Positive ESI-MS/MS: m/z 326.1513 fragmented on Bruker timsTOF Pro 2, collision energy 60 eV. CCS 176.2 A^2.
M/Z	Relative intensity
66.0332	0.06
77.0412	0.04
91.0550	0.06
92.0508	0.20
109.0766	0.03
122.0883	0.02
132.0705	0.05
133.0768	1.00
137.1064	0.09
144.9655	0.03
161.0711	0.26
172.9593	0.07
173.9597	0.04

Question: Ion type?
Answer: [M+H]+
Question: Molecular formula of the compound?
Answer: C18H19N3O3
Question: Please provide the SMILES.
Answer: Cn1c(=O)n(CC(=O)Nc2ccc(CCO)cc2)c2ccccc21
